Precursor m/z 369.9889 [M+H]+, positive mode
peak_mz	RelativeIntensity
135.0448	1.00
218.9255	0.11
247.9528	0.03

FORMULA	C15H10BrF2NO3
FRAGMENTS	247.9528 C8H5BrF2NO+; 218.9255 C7H2BrF2O+
NAME	N-[(1,3-dioxaindan-5-yl)methyl]-4-bromo-2,6-difluorobenzamide
SMILES	O=C(NCc1ccc2c(c1)OCO2)c1c(F)cc(Br)cc1F
INSTRUMENT	Bruker timsTOF Pro 2
COLLISION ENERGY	20 eV
CCS	250.2
